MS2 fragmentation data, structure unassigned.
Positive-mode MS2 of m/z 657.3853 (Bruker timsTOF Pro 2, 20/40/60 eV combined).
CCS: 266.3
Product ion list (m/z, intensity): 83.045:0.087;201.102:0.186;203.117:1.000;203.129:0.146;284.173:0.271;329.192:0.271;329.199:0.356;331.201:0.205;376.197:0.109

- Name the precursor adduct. [2M+H]+
- State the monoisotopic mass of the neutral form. 328.1899
- Give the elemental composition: C18H24N4O2
- Determine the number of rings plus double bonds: 9
- SMILES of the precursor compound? CCCCc1noc(C(C)Nc2ccc3c(c2)CCN3C(C)=O)n1
- Name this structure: 1-(5-{[1-(3-butyl-1,2,4-oxadiazol-5-yl)ethyl]amino}-2,3-dihydro-1H-indol-1-yl)ethan-1-one
